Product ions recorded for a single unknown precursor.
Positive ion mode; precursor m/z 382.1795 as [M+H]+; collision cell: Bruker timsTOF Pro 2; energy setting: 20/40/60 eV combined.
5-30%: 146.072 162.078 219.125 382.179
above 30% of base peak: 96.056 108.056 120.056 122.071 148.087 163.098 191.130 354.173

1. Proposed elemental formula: C19H20FN7O
2. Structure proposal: CC(C(=O)N1CCN(c2ncccn2)CC1)n1cc(-c2ccccc2F)nn1
3. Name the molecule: 2-[4-(2-fluorophenyl)-1H-1,2,3-triazol-1-yl]-1-[4-(pyrimidin-2-yl)piperazin-1-yl]propan-1-one
